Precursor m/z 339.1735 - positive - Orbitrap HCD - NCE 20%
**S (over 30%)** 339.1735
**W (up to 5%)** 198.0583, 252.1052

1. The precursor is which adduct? [M+H]+
2. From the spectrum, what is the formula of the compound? C17H26N2O3S
3. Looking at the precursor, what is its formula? C17H27N2O3S+
4. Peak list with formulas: 252.1052 C13H18NO2S+; 198.0583 C9H12NO2S+
5. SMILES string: C1(N2CCC(O)C2)CCN(S(=O)(=O)c2ccc(CC)cc2)CC1
